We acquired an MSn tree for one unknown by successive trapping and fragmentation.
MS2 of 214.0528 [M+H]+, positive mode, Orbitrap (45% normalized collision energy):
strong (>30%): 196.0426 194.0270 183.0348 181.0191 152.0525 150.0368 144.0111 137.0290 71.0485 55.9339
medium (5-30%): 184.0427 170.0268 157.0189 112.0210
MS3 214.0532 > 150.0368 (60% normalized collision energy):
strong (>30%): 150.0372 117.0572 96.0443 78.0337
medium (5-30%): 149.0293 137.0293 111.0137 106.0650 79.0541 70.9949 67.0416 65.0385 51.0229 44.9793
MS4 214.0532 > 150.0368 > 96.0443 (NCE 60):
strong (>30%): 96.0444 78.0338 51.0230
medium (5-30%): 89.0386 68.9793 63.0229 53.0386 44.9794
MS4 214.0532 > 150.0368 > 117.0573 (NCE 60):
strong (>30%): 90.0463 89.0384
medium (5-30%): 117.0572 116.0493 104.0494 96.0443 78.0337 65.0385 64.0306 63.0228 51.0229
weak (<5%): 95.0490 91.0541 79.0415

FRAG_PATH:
C9H12NO3S+ -(CH4O3)-> C8H8NS+ -(HS)-> C8H7N+
Neutral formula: C9H11NO3S
Compound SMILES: Cc1nc(C2CCCO2)sc1C(=O)O
